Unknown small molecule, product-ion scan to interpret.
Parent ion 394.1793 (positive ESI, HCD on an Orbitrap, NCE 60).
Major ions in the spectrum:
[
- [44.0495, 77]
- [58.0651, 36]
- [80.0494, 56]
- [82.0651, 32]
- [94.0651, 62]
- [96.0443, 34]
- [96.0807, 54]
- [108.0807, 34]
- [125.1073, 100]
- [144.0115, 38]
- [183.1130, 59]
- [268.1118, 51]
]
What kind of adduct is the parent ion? [M+H]+
Looking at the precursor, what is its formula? C19H28N3O4S+
Formula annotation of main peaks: 183.1130 C9H15N2O2+, 125.1073 C7H13N2+, 94.0651 C6H8N+, 80.0494 C5H6N+, 44.0495 C2H6N+
Fragment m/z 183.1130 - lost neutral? C10H13NO2S
Which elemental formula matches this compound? C19H27N3O4S
Functional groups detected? amide, sulfonamide, pyridine, pyrrolidine
Compound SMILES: CC12CN(C(=O)COC3CCCC3)CC1CN(S(=O)(=O)c1cccnc1)C2
